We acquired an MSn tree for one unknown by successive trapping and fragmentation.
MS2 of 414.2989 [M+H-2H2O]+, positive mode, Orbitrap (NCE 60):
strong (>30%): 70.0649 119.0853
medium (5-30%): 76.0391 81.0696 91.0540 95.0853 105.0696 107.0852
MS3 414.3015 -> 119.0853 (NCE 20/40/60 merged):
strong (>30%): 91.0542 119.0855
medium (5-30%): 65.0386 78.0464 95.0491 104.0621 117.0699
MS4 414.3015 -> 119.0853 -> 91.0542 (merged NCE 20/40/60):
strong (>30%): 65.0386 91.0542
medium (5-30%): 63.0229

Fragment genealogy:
C26H40NO3+ -(C17H29NO3)-> C9H11+ -(C2H4)-> C7H7+
{"formula": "C26H43NO5", "class": "Steroids and steroid derivatives / Bile acids, alcohols and derivatives", "np_class": "Terpenoids; Steroids; Cholane steroids", "smiles": "CC(CCC(=O)NCC(=O)O)C1CCC2C3C(O)CC4CC(O)CCC4(C)C3CCC12C"}
